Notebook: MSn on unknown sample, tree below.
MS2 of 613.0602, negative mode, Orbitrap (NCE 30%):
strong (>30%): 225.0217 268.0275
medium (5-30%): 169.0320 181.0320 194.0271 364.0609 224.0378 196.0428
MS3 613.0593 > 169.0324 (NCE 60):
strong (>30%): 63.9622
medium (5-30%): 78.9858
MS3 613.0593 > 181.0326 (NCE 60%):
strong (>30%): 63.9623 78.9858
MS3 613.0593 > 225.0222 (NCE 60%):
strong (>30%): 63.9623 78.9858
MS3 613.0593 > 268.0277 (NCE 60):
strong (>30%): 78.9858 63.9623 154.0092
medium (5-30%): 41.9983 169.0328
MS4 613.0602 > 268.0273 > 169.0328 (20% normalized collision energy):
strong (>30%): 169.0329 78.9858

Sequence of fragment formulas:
C29H23Cl2N2O7S- -(C21H14Cl2N2O5)-> C8H9O2S-
C29H23Cl2N2O7S- -(C20H14Cl2N2O5)-> C9H9O2S-
C29H23Cl2N2O7S- -(C18H13Cl2NO2)-> C11H10NO5S-
Precursor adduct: [M-H]-. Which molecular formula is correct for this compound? C29H24Cl2N2O7S. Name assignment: Lifitegrast. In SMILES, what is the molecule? CS(=O)(=O)c1cccc(CC(NC(=O)c2c(Cl)cc3c(c2Cl)CCN(C(=O)c2ccc4ccoc4c2)C3)C(=O)O)c1.
